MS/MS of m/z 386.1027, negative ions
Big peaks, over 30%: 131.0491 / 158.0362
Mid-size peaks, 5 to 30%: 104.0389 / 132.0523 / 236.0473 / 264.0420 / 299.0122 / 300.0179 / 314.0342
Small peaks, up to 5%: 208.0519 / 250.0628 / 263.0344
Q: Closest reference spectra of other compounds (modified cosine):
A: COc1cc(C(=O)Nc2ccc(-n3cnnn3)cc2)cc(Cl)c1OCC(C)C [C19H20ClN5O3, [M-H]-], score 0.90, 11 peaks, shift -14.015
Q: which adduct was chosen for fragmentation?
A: [M-H]-
Q: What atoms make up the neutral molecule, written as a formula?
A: C18H18ClN5O3
Q: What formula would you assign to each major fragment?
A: 131.0491 C9H7O-
Q: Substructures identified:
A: amide; methoxy; benzene ring; aryl chloride
Q: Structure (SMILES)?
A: COc1cc(C(=O)Nc2cccc(-n3cnnn3)c2)cc(Cl)c1OC(C)C
Q: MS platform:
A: Bruker timsTOF Pro 2
Q: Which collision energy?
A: 40 eV
Q: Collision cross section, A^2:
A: 197.7
